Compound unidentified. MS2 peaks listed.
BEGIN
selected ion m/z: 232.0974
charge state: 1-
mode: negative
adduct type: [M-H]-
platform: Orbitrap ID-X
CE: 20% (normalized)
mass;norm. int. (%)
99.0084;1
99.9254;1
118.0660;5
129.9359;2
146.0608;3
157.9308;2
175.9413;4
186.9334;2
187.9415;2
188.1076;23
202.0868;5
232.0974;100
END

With [M-H]- as the ion type, we get M = 232.0974 + 1.0073 = 233.1047.
Searched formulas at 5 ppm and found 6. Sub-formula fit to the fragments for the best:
C7H16N5O2P +2.2 ppm, 17%
C13H15NO3 -2.2 ppm, 73%
C6H12FN7O2 +4.4 ppm, 17%
m/z 99.0084 is explained by C13H15NO3 as C4H3O3-; no subformula of C7H16N5O2P matches it.
Consensus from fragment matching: C13H15NO3 (-2.2 ppm error, RDBE 7).
Fragment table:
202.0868 C12H12NO2-, loss of formaldehyde (CH2O)
188.1076 C12H14NO-, loss of carbon dioxide (CO2)
146.0608 C9H8NO-, loss of C4H6O2
118.0660 C8H8N-, loss of C5H6O3
This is 5-oxo-1-(1-phenylethyl)pyrrolidine-3-carboxylic acid (C13H15NO3): CC(c1ccccc1)N1CC(C(=O)O)CC1=O
Some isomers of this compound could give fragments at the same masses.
